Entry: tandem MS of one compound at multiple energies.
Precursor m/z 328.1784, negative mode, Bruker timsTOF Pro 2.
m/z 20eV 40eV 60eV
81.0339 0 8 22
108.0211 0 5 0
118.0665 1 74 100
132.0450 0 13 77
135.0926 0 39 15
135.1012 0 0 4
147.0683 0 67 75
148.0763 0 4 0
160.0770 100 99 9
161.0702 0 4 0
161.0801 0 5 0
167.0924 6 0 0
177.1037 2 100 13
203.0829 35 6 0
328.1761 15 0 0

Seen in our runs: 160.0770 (C10H10NO-) tops the low-energy scan, 118.0665 (C8H8N-) tops the high-energy scan.
Precursor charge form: [M-H]-
What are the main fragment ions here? 203.0829 C11H11N2O2-; 177.1037 C10H13N2O-; 160.0770 C10H10NO-; 147.0683 C7H7N4-; 135.0926 C8H11N2-; 132.0450 C8H6NO-; 118.0665 C8H8N-
Which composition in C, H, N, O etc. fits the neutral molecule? C17H23N5O2
Molecular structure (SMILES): c1cc(NC(C)=O)ccc1CCNC(=O)Nc1cnn(C(C)C)c1
